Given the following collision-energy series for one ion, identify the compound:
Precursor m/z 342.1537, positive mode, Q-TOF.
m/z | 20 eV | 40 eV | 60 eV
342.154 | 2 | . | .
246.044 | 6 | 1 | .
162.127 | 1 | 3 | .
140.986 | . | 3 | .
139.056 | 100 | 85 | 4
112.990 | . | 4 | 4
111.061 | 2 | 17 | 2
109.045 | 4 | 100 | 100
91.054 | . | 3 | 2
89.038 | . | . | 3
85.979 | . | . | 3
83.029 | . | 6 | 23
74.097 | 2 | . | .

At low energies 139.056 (C8H8FO+) dominates the spectrum; 109.045 (C7H6F+) does so at high energies.
Adduct: [M+H]+
Formula: C17H24FNO3S
Smiles: COc1ccc(F)cc1CS(=O)CC(=O)NC1CCC(C)CC1
Name: 2-[(5-fluoro-2-methoxyphenyl)methanesulfinyl]-N-(4-methylcyclohexyl)acetamide
